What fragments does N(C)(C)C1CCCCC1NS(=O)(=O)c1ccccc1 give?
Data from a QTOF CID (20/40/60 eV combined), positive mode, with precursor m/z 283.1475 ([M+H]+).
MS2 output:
77.0387 / 54
79.0543 / 6
81.0700 / 17
84.0809 / 8
126.1280 / 21
141.0007 / 15
158.0273 / 7
170.0272 / 3
238.0900 / 13
283.1482 / 100
Collision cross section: 162.2
